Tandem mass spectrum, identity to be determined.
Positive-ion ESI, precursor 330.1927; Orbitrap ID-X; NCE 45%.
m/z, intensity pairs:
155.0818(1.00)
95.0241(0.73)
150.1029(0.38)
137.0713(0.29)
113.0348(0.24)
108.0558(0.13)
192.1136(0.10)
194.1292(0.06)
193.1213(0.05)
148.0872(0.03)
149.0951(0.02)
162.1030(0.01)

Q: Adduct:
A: [M+H]+
Q: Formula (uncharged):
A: C17H23N5O2
Q: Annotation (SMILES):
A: O=C(c1ccn(C(C)C)n1)N(C)c1ccc(N2CCOCC2)nc1
